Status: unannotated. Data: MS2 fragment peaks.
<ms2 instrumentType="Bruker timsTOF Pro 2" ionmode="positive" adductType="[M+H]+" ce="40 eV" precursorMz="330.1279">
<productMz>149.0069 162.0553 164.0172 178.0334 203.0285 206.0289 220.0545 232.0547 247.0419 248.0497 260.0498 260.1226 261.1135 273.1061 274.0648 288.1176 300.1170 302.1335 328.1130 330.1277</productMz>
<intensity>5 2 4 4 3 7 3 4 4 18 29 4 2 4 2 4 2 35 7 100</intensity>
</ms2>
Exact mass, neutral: 329.1198
Precursor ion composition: C17H20N3O2S+
Main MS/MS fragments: 302.1335 C16H20N3OS+, 273.1061 C15H17N2OS+, 260.1226 C14H18N3S+, 260.0498 C12H10N3O2S+, 248.0497 C11H10N3O2S+
Fragment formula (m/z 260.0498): C12H10N3O2S+
List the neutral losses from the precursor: CO (carbon monoxide) to 302.1335
Which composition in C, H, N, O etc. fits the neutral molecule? C17H19N3O2S
RDB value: 10
Functional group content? lactam, benzene ring, piperidine, thiazole
Suggested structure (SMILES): CC1CCCN(c2nc(-c3ccc4c(c3)NC(=O)CO4)cs2)C1
Which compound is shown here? 6-[2-(3-methylpiperidin-1-yl)-1,3-thiazol-4-yl]-3,4-dihydro-2H-1,4-benzoxazin-3-one
